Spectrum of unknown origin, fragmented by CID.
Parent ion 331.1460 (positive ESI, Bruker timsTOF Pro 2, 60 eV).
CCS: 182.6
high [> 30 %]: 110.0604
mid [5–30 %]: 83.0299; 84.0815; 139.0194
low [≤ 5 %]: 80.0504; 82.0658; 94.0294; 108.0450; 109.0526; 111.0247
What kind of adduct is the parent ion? [M+H]+. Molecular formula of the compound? C18H19FN2O3. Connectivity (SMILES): Cc1cnccc1OC1CCN(C(=O)c2c(O)cccc2F)CC1.
